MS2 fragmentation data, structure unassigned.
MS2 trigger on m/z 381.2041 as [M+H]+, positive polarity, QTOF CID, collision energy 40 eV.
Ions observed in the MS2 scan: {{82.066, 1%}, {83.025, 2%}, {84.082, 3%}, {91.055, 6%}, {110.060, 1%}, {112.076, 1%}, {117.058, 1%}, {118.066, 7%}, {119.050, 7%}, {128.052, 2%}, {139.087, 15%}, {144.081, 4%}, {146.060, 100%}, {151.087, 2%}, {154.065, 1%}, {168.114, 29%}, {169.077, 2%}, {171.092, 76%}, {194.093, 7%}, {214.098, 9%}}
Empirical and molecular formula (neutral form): C20H24N6O2. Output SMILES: Cc1noc(C2CCCN(C(=O)NCc3ccccc3Cn3cccn3)C2)n1.
